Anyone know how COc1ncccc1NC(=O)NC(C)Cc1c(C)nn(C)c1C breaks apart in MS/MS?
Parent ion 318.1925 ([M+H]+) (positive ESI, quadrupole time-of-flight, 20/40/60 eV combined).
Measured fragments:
s above 30% of base peak | 151.124 [C9H15N2+]
m 5-30% | 109.077 [C6H9N2+] / 123.092 [C7H11N2+] / 125.072 [C6H9N2O+] / 194.130 [C10H16N3O+] / 318.193 [C16H24N5O2+]
w below 5% | 94.066 [C6H8N+] / 95.071 / 110.048 / 111.092 [C6H11N2+] / 182.166 / 208.145
Ion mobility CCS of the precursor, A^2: 173.4
